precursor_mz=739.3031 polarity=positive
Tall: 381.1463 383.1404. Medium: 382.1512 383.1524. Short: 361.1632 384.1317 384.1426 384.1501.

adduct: [2M+Na]+
formula: C19H23ClN4O
instrument: Bruker timsTOF Pro 2
collision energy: stepped 20/40/60 eV
ccs: 260.2
